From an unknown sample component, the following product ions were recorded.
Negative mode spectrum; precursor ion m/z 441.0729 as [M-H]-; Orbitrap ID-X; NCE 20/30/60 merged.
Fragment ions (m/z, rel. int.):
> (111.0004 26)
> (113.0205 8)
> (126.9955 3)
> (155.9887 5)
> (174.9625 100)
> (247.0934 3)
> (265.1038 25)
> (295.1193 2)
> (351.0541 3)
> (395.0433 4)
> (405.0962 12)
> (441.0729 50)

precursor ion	C21H20ClF2O4S-
formula	C21H21ClF2O4S
smiles	Fc1ccc(F)cc1C1(S(=O)(=O)c2ccc(Cl)cc2)CCC(CCC(=O)O)CC1
